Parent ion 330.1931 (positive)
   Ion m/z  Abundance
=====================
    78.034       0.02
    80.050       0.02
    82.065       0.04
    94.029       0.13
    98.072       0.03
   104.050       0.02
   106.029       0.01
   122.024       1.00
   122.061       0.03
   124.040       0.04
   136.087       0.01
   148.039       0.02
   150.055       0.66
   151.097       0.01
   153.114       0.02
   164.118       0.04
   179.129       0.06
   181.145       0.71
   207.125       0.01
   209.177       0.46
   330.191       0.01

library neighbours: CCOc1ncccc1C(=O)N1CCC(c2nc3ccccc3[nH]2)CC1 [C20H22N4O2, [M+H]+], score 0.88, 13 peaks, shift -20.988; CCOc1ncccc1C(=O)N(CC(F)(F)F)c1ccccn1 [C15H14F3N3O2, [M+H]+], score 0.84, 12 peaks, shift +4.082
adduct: [M+H]+
formula: C17H23N5O2
fragments: 181.145 C9H17N4+, 179.129 C9H15N4+, 150.055 C8H8NO2+, 122.024 C6H4NO2+, 94.029 C5H4NO+
name: 2-ethoxy-3-[4-(4-ethyl-4H-1,2,4-triazol-3-yl)piperidine-1-carbonyl]pyridine
smiles: CCOc1ncccc1C(=O)N1CCC(c2nncn2CC)CC1
instrument: Bruker timsTOF Pro 2
collision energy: 40 eV
ccs: 174.8
